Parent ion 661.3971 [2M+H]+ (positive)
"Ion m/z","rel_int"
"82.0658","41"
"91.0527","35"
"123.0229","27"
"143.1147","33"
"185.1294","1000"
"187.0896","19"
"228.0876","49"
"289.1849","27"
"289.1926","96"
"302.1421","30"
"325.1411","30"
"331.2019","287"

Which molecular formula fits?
C19H26N2O3
Key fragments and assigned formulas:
331.2019 C19H27N2O3+; 289.1926 C17H25N2O2+; 185.1294 C9H17N2O2+; 91.0527 C7H7+; 82.0658 C5H8N+
Which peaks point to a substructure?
91.0527 = benzyl/tropylium
Top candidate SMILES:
CCc1ccccc1CC(=O)N1CCC2OCCN(C(C)=O)C2C1
MS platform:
Bruker timsTOF Pro 2
Energy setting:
60 eV
CCS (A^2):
255.7
